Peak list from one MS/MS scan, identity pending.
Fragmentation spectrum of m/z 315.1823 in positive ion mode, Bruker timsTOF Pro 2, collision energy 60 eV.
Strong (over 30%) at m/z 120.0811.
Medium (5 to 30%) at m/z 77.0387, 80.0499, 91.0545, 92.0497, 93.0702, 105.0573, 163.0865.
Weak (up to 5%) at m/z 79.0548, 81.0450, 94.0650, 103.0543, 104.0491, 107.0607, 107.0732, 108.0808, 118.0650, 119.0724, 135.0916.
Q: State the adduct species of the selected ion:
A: [M+H]+
Q: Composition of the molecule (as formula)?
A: C17H22N4O2
Q: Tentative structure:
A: Cc1cc(C)c(CNC(=O)C2CCCOC2c2cn[nH]c2)cn1
Q: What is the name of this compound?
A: (2R,3R)-N-[(4,6-dimethylpyridin-3-yl)methyl]-2-(1H-pyrazol-4-yl)oxane-3-carboxamide
